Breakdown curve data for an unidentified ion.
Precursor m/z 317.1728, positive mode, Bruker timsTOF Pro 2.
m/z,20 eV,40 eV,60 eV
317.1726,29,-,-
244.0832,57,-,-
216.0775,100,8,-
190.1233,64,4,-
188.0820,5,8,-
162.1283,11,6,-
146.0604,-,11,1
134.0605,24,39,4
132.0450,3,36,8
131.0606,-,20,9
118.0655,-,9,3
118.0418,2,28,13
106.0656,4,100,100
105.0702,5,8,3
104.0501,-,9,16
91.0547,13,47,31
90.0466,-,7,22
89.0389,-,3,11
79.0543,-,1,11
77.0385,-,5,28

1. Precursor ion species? [M+H]+
2. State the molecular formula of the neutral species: C15H20N6O2
3. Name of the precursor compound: N-(butan-2-yl)-4-{[2-(1H-1,2,3,4-tetrazol-1-yl)acetamido]methyl}benzamide
4. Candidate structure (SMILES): CCC(C)NC(=O)c1ccc(CNC(=O)Cn2cnnn2)cc1
